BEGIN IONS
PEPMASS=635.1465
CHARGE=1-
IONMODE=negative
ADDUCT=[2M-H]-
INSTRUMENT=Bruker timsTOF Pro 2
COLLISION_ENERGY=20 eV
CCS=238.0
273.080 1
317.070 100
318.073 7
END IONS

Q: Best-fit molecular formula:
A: C16H15ClN2O3
Q: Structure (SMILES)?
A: O=C(O)C1CCCN(C(=O)c2ccc3ccc(Cl)cc3n2)C1
